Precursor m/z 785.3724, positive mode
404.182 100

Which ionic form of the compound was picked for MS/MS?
[2M+Na]+
Which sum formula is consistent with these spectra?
C19H23N7O2
What's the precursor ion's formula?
C38H46N14NaO4+
Instrument:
Bruker timsTOF Pro 2
Which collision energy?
40 eV
CCS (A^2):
290.2
